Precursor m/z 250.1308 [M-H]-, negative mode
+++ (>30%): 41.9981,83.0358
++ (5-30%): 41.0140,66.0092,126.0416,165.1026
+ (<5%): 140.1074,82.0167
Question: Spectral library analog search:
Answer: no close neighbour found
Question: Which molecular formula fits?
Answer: C11H17N5O2
Question: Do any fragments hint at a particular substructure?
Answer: 41.9981 = cyanate
Question: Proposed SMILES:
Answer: NC(=O)c1n[nH]nc1NC(=O)CCC1CCCC1
Question: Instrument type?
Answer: Orbitrap ID-X
Question: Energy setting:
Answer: 60% (normalized)
